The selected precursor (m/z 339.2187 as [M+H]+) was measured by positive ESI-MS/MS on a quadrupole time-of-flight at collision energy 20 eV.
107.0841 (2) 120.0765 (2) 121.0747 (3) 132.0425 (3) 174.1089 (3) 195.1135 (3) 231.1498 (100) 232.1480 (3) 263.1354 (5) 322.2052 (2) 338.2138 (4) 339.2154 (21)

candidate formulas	C20H26N4O (+2.3 ppm), C16H31FO6 (+2.8 ppm), C15H32FN2O3P (-6.0 ppm), C16H32ClFN2O2 (-6.5 ppm), C13H23FN10 (+6.8 ppm); 24 CHNOPSFCl formulas within 10 ppm
formula	C20H26N4O
smiles	CC1NCCC1C(=O)N1CCc2c(ncn2CCc2ccccc2)C1
name	2-methyl-3-[1-(2-phenylethyl)-1H,4H,5H,6H,7H-imidazo[4,5-c]pyridine-5-carbonyl]pyrrolidine
